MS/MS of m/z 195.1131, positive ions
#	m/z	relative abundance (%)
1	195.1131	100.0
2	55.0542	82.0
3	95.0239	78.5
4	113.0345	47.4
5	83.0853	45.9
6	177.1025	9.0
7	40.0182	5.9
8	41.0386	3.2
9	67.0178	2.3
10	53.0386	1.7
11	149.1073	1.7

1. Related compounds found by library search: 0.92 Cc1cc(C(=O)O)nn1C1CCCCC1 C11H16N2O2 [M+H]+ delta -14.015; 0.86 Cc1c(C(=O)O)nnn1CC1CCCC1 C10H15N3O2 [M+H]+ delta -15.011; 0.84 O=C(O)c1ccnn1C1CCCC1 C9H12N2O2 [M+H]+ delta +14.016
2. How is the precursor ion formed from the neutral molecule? [M+H]+
3. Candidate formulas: C10H14N2O2 (+1.5 ppm), C7H15FN2O3 (-4.4 ppm)
4. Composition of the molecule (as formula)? C10H14N2O2
5. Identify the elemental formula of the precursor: C10H15N2O2+
6. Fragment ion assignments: 177.1025 C10H13N2O+; 113.0345 C4H5N2O2+; 95.0239 C4H3N2O+; 83.0853 C6H11+; 55.0542 C4H7+
7. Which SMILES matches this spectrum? O=C(O)c1ccn(C2CCCCC2)n1
8. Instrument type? Orbitrap ID-X, MSn scans merged into one pseudo-MS2
9. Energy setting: stepped or merged NCE 20/30/40/45/60
